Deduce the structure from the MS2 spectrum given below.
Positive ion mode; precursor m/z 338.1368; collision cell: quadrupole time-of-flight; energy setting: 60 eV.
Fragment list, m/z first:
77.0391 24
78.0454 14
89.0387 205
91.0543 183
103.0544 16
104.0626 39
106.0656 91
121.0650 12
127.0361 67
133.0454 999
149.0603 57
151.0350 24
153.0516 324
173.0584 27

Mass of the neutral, [M+H]+ basis: 338.1368 - 1.0073 = 337.1295 Da
Accurate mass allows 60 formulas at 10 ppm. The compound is C18H18F3NO2 (+1.7 ppm, 9 rings plus double bonds).
Explained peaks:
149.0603 C9H9O2+, loss of C9H10F3N
106.0656 C7H8N+, loss of C11H11F3O2
104.0626 C8H8+, loss of C10H11F3NO2
91.0543 C7H7+, loss of C11H12F3NO2; benzyl/tropylium
89.0387 C7H5+, loss of C11H14F3NO2
Matched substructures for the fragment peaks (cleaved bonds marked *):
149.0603 *C(=O)c1ccc(COC)cc1
104.0626 *c1cccc(C(*)C)c1
91.0543 *Cc1ccc(*)cc1
89.0387 *Cc1ccc(*)cc1
The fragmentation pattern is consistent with COCc1ccc(C(=O)NC(C)c2cccc(C(F)(F)F)c2)cc1, formula C18H18F3NO2.
